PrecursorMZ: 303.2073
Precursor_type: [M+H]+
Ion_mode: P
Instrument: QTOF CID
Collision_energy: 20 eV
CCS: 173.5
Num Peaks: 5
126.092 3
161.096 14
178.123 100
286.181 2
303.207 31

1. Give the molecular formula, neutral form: C18H26N2O2
2. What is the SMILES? COc1ccccc1C1CCCN1C(=O)C1CCCC(N)C1
